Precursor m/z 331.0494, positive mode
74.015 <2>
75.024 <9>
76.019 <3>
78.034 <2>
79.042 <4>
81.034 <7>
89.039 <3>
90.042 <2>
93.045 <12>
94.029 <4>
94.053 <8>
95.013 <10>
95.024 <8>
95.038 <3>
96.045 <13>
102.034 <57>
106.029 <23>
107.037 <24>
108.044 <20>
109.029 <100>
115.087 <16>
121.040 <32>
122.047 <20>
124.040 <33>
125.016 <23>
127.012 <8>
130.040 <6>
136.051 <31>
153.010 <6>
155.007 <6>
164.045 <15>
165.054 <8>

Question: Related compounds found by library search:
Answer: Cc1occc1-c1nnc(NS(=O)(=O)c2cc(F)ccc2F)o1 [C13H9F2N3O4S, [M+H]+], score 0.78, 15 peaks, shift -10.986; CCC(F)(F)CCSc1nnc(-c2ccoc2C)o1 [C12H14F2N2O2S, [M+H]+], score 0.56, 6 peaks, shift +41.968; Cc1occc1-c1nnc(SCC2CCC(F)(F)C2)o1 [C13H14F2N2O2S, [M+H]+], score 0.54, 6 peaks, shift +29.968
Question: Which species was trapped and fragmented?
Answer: [M+H]+
Question: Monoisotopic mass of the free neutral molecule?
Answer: 330.0423
Question: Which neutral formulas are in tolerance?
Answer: C14H10N4O4S (-0.5 ppm), C11H8F6N2O3 (-5.4 ppm), C10H9F2N6O3P (-6.2 ppm), C13H21Cl2FS2 (-7.4 ppm), C10H10N4O9 (-8.0 ppm); 100 CHNOPSFCl formulas within 10 ppm
Question: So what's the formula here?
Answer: C14H10N4O4S
Question: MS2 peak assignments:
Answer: 164.045 C7H6N3O2+; 136.051 C6H6N3O+; 122.047 C6H6N2O+; 121.040 C6H5N2O+; 102.034 C7H4N+; 93.045 C5H5N2+; 81.034 C5H5O+; 75.024 C6H3+
Question: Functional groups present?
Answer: nitrile; sulfonamide; benzene ring; furan
Question: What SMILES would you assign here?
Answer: Cc1occc1-c1nnc(NS(=O)(=O)c2cccc(C#N)c2)o1
Question: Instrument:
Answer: Bruker timsTOF Pro 2
Question: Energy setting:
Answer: 60 eV
Question: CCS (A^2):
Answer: 176.6
